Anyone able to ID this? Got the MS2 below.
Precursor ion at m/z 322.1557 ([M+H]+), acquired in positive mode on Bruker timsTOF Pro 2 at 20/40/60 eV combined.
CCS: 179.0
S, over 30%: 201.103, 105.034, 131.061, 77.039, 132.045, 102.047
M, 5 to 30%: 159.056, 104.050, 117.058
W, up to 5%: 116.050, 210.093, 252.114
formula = C19H19N3O2
name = N-[phenyl(5-propyl-1,2,4-oxadiazol-3-yl)methyl]benzamide
smiles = c1ccccc1C(NC(=O)c1ccccc1)c1noc(CCC)n1
